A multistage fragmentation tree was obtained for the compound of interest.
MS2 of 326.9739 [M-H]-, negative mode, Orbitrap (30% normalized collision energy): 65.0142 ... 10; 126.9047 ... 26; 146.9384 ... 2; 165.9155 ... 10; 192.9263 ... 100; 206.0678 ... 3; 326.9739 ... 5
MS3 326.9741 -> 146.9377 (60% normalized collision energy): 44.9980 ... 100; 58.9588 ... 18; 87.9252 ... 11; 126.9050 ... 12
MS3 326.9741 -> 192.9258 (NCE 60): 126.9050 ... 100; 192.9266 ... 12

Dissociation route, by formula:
C10H8IN4O- -(C7H6N2O)-> C3H2IN2-
- Write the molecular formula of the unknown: C10H9IN4O
- Which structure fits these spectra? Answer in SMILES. O=C(NCc1ccccn1)c1[nH]ncc1I
